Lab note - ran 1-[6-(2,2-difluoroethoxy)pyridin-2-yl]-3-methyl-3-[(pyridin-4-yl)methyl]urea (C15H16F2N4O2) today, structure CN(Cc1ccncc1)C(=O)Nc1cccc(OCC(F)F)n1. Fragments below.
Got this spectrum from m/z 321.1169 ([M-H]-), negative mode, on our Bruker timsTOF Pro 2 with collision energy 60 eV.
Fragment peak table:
78.035=26;93.047=9;94.031=26;105.046=9;118.030=14;118.032=9;133.041=100;141.049=10
Collision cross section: 175.7
